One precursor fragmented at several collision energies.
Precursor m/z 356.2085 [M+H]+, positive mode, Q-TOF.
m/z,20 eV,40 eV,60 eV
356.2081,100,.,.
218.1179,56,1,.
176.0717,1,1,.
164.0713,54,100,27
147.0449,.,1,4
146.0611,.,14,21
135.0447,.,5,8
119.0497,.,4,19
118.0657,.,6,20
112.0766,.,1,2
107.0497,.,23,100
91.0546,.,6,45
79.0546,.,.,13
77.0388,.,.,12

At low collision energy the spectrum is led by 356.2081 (C19H26N5O2+); at high energy, 107.0497 (C7H7O+) takes over.
Main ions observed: 218.1179 C13H16NO2+, 164.0713 C9H10NO2+, 146.0611 C9H8NO+, 119.0497 C8H7O+, 118.0657 C8H8N+, 107.0497 C7H7O+, 91.0546 C7H7+, 79.0546 C6H7+
Formula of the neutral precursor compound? C19H25N5O2
Please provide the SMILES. O=C(COc1ccccc1CNC1CCc2ncnn2C1)NCC1CC1
